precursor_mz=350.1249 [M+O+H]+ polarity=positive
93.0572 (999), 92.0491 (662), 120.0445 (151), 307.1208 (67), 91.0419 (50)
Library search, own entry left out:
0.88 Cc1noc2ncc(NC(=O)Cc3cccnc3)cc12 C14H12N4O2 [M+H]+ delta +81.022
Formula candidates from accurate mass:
C18H15N5O2 (+0.4 ppm), C12H22F3NO4S (+1.6 ppm), C10H19N7O4S (+2.4 ppm); 55 CHNOPSFCl formulas within 10 ppm
Which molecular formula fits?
C18H15N5O2
Looking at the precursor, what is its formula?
C18H16N5O3+
Product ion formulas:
93.0572 C6H7N+; 92.0491 C6H6N+; 91.0419 C6H5N+
Any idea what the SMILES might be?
Cc1cnccc1-c1nc(-c2cccc(-n3c(C)c[nH]c3=O)c2)no1
MS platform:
Bruker timsTOF Pro 2
Energy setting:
40 eV
CCS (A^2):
196.0
